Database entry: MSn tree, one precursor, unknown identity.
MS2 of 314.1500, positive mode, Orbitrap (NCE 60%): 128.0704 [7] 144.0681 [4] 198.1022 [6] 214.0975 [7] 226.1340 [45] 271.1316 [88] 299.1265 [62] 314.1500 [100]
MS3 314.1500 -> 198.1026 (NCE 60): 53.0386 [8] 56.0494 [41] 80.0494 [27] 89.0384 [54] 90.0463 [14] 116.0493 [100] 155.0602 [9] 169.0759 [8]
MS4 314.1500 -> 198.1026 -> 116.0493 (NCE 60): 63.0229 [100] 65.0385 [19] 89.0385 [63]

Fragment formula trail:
C17H20N3O3+ -(C5H8O3)-> C12H12N3+
{"adduct": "[M+H]+", "formula": "C17H19N3O3", "smiles": "COc1ccc(-c2cc(N3CCCC(C(=O)O)C3)ncn2)cc1"}
